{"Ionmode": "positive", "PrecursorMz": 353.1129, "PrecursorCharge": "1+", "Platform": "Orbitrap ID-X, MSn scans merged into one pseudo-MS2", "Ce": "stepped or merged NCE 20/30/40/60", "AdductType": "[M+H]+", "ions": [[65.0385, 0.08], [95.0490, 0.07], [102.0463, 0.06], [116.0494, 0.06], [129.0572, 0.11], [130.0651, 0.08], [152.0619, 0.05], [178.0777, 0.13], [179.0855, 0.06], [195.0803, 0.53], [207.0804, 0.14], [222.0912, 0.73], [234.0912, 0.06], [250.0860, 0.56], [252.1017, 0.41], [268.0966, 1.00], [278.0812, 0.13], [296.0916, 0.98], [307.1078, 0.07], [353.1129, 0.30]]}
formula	C19H16N2O5
name	Roxadustat
smiles	Cc1nc(C(=O)NCC(=O)O)c(O)c2ccc(Oc3ccccc3)cc12
